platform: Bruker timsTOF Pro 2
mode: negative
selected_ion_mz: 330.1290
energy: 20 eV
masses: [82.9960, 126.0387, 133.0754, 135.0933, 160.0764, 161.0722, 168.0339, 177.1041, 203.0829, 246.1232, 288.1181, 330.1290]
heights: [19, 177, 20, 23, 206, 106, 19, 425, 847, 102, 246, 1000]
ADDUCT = [M-H]-
FORMULA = C17H21N3O2S
SMILES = c1ccc(C(C)NC(=O)NC(C)c2cccs2)cc1NC(C)=O
